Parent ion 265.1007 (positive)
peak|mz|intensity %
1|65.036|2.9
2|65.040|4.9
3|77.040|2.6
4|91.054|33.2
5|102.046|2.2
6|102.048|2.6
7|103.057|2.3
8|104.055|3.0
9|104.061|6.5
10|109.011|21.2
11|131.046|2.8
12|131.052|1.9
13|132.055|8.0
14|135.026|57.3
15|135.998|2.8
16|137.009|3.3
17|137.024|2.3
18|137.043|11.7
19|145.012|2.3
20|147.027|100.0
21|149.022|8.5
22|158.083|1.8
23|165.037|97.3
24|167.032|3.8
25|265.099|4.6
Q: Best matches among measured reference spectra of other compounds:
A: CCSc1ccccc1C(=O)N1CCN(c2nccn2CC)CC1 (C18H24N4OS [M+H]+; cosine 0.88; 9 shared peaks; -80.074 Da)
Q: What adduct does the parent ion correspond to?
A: [M+H]+
Q: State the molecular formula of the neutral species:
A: C13H16N2O2S
Q: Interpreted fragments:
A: 165.037 C9H9OS+; 147.027 C9H7S+; 137.043 C8H9S+; 135.026 C8H7S+; 109.011 C6H5S+
Q: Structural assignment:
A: CCSc1ccccc1C(=O)N1CCNC(=O)C1
Q: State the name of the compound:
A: 4-[2-(ethylsulfanyl)benzoyl]piperazin-2-one
Q: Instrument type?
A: Bruker timsTOF Pro 2
Q: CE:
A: stepped 20/40/60 eV
Q: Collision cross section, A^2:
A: 157.3
